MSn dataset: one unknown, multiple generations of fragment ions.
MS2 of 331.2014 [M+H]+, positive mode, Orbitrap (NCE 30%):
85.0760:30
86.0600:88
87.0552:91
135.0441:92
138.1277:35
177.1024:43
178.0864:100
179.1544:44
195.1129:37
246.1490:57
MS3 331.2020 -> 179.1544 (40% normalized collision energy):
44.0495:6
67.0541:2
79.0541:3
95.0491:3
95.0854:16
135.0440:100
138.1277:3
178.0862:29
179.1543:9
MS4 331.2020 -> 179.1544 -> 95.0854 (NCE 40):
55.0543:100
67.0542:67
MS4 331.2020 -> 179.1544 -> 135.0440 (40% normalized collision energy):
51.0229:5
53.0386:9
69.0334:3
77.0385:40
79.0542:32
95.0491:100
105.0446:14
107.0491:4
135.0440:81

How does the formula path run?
C19H27N2O3+ -(C8H8O3)-> C11H19N2+ -(C4H8N2)-> C7H11+
Elemental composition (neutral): C19H26N2O3. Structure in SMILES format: C(C)(=O)N1CCN(C(=O)c2occ3c2CCC3)CC12CCCCC2.
